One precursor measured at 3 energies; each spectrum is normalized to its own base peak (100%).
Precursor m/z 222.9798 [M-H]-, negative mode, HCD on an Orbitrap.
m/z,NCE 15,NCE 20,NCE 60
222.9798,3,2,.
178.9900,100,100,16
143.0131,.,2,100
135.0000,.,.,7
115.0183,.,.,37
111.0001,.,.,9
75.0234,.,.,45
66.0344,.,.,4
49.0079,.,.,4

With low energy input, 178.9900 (C9H4ClO2-) is the prominent product ion; with high energy input, 143.0131 (C9H3O2-) is.
1. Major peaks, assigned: 178.9900 C9H4ClO2-, 143.0131 C9H3O2-, 115.0183 C8H3O-
2. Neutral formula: C10H5ClO4
3. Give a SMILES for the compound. O=C(O)c1cc(=O)c2ccc(Cl)cc2o1
